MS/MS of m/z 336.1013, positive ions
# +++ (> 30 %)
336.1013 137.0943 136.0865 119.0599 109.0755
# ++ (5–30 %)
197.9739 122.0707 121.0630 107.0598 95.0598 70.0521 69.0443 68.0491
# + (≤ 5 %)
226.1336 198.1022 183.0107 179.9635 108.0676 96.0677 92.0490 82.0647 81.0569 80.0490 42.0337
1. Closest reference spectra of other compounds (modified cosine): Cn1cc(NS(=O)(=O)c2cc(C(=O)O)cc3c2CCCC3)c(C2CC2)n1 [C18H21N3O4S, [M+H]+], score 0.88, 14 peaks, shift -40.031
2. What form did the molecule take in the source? [M+H]+
3. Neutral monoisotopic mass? 335.0940
4. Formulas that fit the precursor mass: C9H16F3N3O7 (0.0 ppm), C15H17N3O4S (+0.1 ppm), C11H20ClF2NO6 (-2.1 ppm); 42 CHNOPSFCl formulas within 5 ppm
5. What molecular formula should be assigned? C15H17N3O4S
6. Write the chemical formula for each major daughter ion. 137.0943 C7H11N3+, 136.0865 C7H10N3+, 109.0755 C6H9N2+
7. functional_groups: carboxylic acid, sulfonamide, benzene ring, pyrazole
8. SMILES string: Cn1cc(NS(=O)(=O)c2ccc(CC(=O)O)cc2)c(C2CC2)n1
9. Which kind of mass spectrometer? Orbitrap ID-X
10. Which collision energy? 30% (normalized)
